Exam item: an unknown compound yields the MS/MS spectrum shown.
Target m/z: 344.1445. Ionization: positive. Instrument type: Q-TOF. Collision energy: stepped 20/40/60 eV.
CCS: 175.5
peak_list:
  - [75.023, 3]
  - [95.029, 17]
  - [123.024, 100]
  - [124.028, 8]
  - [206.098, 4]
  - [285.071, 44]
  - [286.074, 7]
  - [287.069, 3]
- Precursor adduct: [M+H]+
- What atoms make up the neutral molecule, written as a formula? C15H22FN3O3S
- Report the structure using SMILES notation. CCN(C)S(=O)(=O)NC1CCN(C(=O)c2ccccc2F)CC1
